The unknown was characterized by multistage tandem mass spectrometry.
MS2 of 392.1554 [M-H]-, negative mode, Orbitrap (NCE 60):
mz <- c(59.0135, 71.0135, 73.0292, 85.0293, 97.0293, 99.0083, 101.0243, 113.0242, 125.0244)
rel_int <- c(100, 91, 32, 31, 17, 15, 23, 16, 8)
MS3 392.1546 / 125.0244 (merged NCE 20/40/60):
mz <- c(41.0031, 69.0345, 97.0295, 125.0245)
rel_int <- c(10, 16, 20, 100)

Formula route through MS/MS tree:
C16H26NO10-, minus C10H21NO7 gives C6H5O3-
{"formula": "C16H27NO10", "smiles": "CC(C)C(C#N)OC1OC(COC2OCC(O)(CO)C2O)C(O)C(O)C1O"}
